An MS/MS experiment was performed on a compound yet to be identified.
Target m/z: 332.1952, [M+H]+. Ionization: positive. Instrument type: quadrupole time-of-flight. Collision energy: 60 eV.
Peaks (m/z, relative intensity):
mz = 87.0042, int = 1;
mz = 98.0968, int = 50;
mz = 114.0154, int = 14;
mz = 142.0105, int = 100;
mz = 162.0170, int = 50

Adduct [M+H]+ -> M = 332.1952 - 1.0073 = 331.1879 Da
Mass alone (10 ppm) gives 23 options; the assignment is C16H24F3N3O, error +2.3 ppm, RDBE 5.
Diagnostic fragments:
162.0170 C6H3F3NO+, loss of C10H22N2
142.0105 C6H2F2NO+, loss of C10H23FN2
114.0154 C5H2F2N+, loss of C11H23FN2O
98.0968 C6H12N+, loss of C10H13F3N2O
Substructure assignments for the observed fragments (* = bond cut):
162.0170 *C(=O)c1c[nH]c(C(F)(F)F)c1
Spectrum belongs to methyl(propan-2-yl)({1-[5-(trifluoromethyl)-1H-pyrrole-3-carbonyl]piperidin-4-yl}methyl)amine (C16H24F3N3O); structure given as [nH]1cc(C(=O)N2CCC(CN(C)C(C)C)CC2)cc1C(F)(F)F.
